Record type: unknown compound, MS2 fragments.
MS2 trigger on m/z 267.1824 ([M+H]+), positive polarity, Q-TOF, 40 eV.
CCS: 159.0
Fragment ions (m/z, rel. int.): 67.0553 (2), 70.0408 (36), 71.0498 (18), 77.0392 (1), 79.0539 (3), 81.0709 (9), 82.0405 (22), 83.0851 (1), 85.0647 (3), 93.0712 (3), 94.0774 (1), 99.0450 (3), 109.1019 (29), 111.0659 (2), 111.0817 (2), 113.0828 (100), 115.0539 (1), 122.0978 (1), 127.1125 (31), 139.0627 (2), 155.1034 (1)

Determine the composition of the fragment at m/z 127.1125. C8H15O+
Deduce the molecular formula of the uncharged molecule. C13H22N4O2
Functional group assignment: amide
Output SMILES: c1nnc(CN(C)C(=O)C2CCCOC2C(C)C)[nH]1
